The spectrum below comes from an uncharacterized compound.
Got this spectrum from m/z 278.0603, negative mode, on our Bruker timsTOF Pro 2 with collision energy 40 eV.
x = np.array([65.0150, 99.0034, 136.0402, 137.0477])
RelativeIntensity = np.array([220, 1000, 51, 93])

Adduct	[M-H]-
Formula	C12H13N3O3S
Smiles	c1cc(O)c(OC)cc1CNC(=O)Nc1nccs1
Name	1-[(4-hydroxy-3-methoxyphenyl)methyl]-3-(1,3-thiazol-2-yl)urea
